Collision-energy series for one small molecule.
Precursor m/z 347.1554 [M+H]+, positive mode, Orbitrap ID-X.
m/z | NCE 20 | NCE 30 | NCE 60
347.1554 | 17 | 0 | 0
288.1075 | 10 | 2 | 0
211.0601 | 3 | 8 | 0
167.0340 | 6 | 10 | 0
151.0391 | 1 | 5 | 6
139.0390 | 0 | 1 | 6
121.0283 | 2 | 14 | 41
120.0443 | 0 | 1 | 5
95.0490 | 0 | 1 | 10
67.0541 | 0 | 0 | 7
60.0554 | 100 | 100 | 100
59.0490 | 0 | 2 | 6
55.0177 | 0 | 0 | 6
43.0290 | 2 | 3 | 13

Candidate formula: C13H22N4O7
Can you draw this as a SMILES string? COC(C(O)CO)C1OC(C(=O)O)=CC(N=C(N)N)C1NC(C)=O
What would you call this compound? Laninamivir
